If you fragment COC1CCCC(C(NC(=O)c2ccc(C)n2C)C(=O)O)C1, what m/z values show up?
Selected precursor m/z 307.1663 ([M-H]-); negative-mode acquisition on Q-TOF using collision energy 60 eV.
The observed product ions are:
LARGE (over 30%): 94.067 [C6H8N-]. MEDIUM (5 to 30%): 78.036 [C5H4N-],106.066 [C7H8N-],136.077 [C8H10NO-]. SMALL (up to 5%): 80.051 [C5H6N-].
Ion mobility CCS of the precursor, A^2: 184.1
